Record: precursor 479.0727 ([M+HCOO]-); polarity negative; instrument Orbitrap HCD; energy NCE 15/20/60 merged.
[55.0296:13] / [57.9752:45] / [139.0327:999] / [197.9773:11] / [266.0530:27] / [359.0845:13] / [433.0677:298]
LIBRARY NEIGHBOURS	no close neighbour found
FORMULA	C18H19ClN6OS2
FRAGMENTS	433.0677 C18H18ClN6OS2-, 57.9752 CNS-
SMILES	Cc1cc(C)nc(SCc2nnc(SCC(=O)Nc3cccc(Cl)c3)n2C)n1
